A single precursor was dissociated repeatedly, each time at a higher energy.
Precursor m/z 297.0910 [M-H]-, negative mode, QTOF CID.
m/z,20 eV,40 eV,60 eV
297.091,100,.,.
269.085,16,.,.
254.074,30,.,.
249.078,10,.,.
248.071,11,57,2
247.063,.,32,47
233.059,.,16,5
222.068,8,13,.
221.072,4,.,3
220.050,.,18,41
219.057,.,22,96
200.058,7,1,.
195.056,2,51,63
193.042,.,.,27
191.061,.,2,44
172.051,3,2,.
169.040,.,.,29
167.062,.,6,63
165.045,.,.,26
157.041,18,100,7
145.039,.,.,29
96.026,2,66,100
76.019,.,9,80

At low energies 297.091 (C14H10FN6O-) dominates the spectrum; 96.026 (C5H3FN-) does so at high energies.
fragments	195.056 C12H7N2O-; 193.042 C12H5N2O-; 191.061 C13H7N2-; 165.045 C11H5N2-; 96.026 C5H3FN-; 76.019 C5H2N-
formula	C14H11FN6O
smiles	c1cc(NC(=O)c2ccncc2F)ccc1Cc1nnn[nH]1
